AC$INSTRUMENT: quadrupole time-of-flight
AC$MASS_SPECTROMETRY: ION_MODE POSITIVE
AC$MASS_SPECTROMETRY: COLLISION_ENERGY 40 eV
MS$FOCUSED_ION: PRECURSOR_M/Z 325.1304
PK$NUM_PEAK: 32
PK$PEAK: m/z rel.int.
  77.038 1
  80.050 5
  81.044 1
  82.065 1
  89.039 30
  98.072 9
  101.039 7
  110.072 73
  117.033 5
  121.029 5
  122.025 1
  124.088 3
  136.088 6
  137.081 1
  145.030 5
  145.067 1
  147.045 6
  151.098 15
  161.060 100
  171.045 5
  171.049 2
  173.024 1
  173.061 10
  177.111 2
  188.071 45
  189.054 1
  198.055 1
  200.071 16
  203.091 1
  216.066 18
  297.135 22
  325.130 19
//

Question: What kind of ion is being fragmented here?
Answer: [M+H]+
Question: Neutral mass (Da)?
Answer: 324.1222
Question: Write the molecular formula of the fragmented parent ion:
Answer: C17H17N4O3+
Question: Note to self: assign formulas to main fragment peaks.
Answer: 297.135 C16H17N4O2+, 216.066 C12H10NO3+, 200.071 C12H10NO2+, 188.071 C11H10NO2+, 110.072 C5H8N3+
Question: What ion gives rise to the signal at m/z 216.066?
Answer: C12H10NO3+
Question: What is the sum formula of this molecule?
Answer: C17H16N4O3
Question: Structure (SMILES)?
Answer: CCc1nnc2n1CCN(C(=O)c1cc(=O)c3ccccc3o1)C2
